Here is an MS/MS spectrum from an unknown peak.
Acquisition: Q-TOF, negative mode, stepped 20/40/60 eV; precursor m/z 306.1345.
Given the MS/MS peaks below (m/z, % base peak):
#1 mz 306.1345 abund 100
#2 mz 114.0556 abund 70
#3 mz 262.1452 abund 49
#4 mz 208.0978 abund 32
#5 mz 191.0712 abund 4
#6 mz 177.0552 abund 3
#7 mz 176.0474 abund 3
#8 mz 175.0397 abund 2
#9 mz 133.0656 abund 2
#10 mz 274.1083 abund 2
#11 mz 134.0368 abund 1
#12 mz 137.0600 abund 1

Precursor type [M-H]-; M(neutral) = 306.1345 + 1.0073 = 307.1418 Da.
Tolerance 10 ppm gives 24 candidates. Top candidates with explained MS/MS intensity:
C14H23F2NO2S +0.1 ppm, 100%
C16H21NO5 -0.6 ppm, 100%
C10H22N5O4P +2.7 ppm, 97%
C9H21N7O3S -2.9 ppm, 98%
C9H18FN7O4 +4.4 ppm, 100%
Rather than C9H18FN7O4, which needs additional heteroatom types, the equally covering C16H21NO5 is selected (-0.6 ppm, RDBE 7).
Identify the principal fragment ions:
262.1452 C15H20NO3-, loss of carbon dioxide (CO2)
208.0978 C11H14NO3-, loss of C5H6O2
191.0712 C11H11O3-, loss of C5H9NO2
177.0552 C10H9O3-, loss of C6H11NO2
114.0556 C5H8NO2-, loss of C11H12O3
For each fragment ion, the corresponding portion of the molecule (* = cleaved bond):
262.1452 *C1CCN(C(=O)CCc2cc(OC)cc(OC)c2)C1
208.0978 *N(*)C(=O)CCc1cc(OC)cc(OC)c1
191.0712 *C(=O)CCc1cc(OC)cc(OC)c1
114.0556 *N1CCC(C(=O)O)C1
Record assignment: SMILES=C1(C(=O)O)CCN(C(=O)CCc2cc(OC)cc(OC)c2)C1; formula=C16H21NO5
